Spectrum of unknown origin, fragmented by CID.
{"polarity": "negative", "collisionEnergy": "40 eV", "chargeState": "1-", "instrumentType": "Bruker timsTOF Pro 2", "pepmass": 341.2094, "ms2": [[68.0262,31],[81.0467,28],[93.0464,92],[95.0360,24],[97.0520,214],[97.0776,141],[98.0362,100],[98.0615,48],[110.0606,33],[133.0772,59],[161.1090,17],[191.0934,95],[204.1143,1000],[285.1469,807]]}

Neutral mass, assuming [M-H]-: 341.2094 + 1.0073 = 342.2167 Da.
26 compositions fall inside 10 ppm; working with C18H26N6O (-0.4 ppm; RDBE 9).
Subformula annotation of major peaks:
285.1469 C14H17N6O-, loss of butene (C4H8)
204.1143 C11H14N3O-, loss of C7H11N3
191.0934 C9H11N4O-, loss of C9H14N2
133.0772 C8H9N2-, loss of C10H16N4O
110.0606 C6H8NO-, loss of C12H17N5
98.0615 C5H8NO-, loss of C13H17N5
97.0776 C5H9N2-, loss of C13H16N4O
97.0520 C3H5N4-, loss of C15H20N2O
93.0464 C5H5N2-, loss of C13H20N4O
Structure: CC1CN(c2ccccn2)CC1C(=O)NCc1ncnn1C(C)(C)C (C18H26N6O).
